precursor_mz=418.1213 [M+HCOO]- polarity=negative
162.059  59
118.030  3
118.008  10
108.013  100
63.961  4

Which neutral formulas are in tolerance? C16H24ClN3O3S (+1.1 ppm), C14H29ClNO4PS (-3.3 ppm), C20H24NO2PS (-9.2 ppm); 106 CHNOPSFCl formulas within 10 ppm
Neutral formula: C16H24ClN3O3S
What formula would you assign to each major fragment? 162.059 C6H12NO2S-, 108.013 C2H6NO2S-, 63.961 O2S-
Proposed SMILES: CN(C)S(=O)(=O)C1CCCN(C(=O)NCCc2cccc(Cl)c2)C1
Instrument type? Bruker timsTOF Pro 2
Which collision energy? 40 eV
CCS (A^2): 194.3
